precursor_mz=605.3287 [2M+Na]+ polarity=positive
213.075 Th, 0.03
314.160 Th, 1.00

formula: C14H21N5O2
precursor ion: C28H42N10NaO4+
fragments: 314.160 C14H21N5NaO2+, 213.075 C9H10N4NaO+
smiles: CC1CN(C(=O)Nc2nn(C(C)(C)C)cc2C#N)CCO1
instrument: Bruker timsTOF Pro 2
collision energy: 40 eV
ccs: 256.7
